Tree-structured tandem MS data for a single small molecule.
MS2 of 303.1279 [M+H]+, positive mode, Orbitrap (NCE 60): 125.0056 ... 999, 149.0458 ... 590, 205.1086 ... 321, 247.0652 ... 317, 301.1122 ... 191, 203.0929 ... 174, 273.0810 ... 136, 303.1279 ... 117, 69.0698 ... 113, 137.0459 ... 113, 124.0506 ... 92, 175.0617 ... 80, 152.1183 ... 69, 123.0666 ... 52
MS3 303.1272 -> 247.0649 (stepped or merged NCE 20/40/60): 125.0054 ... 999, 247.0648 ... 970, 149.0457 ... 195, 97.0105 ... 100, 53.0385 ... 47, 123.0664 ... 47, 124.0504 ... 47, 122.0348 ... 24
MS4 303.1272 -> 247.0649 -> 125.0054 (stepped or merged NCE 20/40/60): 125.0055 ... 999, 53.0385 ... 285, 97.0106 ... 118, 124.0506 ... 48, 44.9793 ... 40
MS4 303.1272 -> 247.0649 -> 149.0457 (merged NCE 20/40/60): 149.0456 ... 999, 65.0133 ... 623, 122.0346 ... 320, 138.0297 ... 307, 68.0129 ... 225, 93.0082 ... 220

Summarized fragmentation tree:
C15H19N4OS+ -(C4H8)-> C11H11N4OS+ -(C5H6N4)-> C6H5OS+
C15H19N4OS+ -(C4H8)-> C11H11N4OS+ -(C5H6S)-> C6H5N4O+
FORMULA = C15H18N4OS
SMILES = Cc1ccsc1C(=O)Nc1cnc(N2CCCCC2)nc1
NAME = 3-METHYL-N-[2-(PIPERIDIN-1-YL)PYRIMIDIN-5-YL]THIOPHENE-2-CARBOXAMIDE
